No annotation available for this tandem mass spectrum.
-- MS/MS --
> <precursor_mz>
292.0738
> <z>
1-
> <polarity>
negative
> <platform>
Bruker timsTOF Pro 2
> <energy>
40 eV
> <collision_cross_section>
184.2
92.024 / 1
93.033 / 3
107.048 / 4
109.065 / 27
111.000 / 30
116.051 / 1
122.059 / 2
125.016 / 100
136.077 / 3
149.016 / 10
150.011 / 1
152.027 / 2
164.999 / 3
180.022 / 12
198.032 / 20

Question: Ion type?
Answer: [M-H]-
Question: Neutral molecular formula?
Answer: C15H16ClNO3
Question: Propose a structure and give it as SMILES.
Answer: O=C(O)CN(Cc1ccc(Cl)cc1)C(=O)C1CC=CC1
